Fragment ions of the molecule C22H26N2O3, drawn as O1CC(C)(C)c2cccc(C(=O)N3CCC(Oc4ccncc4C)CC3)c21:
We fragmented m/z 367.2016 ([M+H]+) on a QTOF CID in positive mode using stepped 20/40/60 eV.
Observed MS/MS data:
[175.076 100] C11H11O2+
[133.029 22] C8H5O2+
[258.150 16] C16H20NO2+
[110.061 13] C6H8NO+
[367.202 4] C22H27N2O3+
[105.034 3] C7H5O+
